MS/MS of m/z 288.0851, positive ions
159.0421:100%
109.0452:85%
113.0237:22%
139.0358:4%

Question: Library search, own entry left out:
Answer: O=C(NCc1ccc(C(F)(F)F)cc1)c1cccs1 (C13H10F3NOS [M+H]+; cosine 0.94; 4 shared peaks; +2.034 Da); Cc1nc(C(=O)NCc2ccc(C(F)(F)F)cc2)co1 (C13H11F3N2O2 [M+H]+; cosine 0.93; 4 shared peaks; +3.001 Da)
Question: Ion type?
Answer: [M+H]+
Question: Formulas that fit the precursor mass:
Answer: C6H12F3N7OS (+0.7 ppm), C13H12F3NO3 (+3.1 ppm), C10H17Cl2F2N3 (+3.7 ppm), C11H14F5NS (+3.9 ppm), C8H10F5N5O (-9.5 ppm); 40 CHNOPSFCl formulas within 10 ppm
Question: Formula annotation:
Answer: C13H12F3NO3
Question: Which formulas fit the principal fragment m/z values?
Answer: 159.0421 C8H6F3+; 139.0358 C8H5F2+; 113.0237 C5H5O3+
Question: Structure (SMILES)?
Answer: c1(C(NC(=O)C2CC2C(=O)O)C(F)(F)F)ccccc1
Question: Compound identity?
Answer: 2-[(2,2,2-trifluoro-1-phenylethyl)carbamoyl]cyclopropane-1-carboxylic acid
Question: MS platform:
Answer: Bruker timsTOF Pro 2
Question: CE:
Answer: 40 eV
Question: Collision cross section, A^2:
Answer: 162.0
